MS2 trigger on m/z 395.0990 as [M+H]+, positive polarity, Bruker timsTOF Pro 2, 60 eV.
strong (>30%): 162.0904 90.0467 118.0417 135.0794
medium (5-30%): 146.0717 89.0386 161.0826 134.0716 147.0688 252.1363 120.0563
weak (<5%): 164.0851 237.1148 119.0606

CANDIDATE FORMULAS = C14H17F3N4O4S (-1.4 ppm), C17H16F2N4O3S (+1.5 ppm), C13H25Cl2FN2O4S (+5.4 ppm), C23H14N4OS (+7.3 ppm); 191 CHNOPSFCl formulas within 10 ppm
FORMULA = C17H16F2N4O3S
SMILES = Cc1[nH]c2ncnc(NC(=O)c3ccc(CS(=O)(=O)C(F)F)cc3)c2c1C
